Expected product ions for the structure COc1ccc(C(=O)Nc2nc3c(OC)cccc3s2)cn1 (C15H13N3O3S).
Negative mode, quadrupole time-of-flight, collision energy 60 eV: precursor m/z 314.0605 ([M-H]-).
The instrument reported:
large (over 30%)	108.976, 135.003, 135.987, 162.997, 190.992
medium (5 to 30%)	107.992
small (up to 5%)	138.004, 165.995
CCS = 174.7
